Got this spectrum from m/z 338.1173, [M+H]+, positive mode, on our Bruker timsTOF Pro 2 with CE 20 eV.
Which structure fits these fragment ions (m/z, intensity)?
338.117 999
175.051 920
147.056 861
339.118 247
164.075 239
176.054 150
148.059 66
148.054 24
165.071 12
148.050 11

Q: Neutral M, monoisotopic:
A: 337.1096
Q: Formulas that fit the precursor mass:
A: C15H19N3O4S (+1.2 ppm), C12H23ClF3NO2S (+3.0 ppm), C12H18ClF2N5O2 (-5.0 ppm), C15H19F4NOS (-6.9 ppm); 67 CHNOPSFCl formulas within 10 ppm
Q: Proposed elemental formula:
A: C15H19N3O4S
Q: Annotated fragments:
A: 175.051 C9H7N2O2+; 164.075 C6H14NO2S+; 147.056 C8H7N2O+
Q: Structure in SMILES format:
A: CC1CCN(C(=O)Cn2c(=O)[nH]c3ccccc32)CCS1(=O)=O
